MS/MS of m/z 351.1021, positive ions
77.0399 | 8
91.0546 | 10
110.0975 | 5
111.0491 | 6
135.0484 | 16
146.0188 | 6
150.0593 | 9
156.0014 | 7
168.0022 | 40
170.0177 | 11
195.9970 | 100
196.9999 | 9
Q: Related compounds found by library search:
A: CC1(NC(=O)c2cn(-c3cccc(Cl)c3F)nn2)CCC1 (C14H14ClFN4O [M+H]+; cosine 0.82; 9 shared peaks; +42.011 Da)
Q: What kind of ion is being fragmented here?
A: [M+H]+
Q: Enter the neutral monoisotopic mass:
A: 350.0946
Q: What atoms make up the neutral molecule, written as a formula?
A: C16H16ClFN4O2
Q: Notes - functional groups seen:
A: amide, alcohol, benzene ring, aryl fluoride, aryl chloride
Q: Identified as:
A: 1-(3-chloro-2-fluorophenyl)-N-{3-hydroxyspiro[3.3]heptan-1-yl}-1H-1,2,3-triazole-4-carboxamide
Q: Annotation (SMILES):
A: O=C(NC1CC(O)C12CCC2)c1cn(-c2cccc(Cl)c2F)nn1
Q: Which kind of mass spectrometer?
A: Bruker timsTOF Pro 2
Q: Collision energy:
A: 40 eV
Q: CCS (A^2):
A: 184.2
